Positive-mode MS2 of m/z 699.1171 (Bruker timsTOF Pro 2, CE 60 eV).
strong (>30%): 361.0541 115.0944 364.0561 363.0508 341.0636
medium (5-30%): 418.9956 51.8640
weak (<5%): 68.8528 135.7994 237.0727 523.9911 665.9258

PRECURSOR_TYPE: [2M+Na]+
Candidate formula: C15H19BrN2O2
